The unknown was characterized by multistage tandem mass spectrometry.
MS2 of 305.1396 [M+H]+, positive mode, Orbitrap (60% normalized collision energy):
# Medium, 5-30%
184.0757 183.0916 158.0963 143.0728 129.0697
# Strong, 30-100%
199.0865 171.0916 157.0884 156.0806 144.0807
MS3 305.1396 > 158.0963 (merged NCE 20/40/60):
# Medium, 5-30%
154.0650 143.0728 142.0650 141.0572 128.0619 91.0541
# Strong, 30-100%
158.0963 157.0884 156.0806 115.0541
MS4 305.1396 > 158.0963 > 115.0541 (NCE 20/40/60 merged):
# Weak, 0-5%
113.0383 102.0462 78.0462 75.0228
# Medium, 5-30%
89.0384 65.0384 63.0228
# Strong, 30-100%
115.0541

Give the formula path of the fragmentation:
C18H17N4O+ -(C7H5N3O)-> C11H12N+ -(C2H5N)-> C9H7+
1. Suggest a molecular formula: C18H16N4O
2. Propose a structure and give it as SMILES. Cc1ccc2nc(C)c(C(=O)NN=Cc3cccnc3)cc2c1
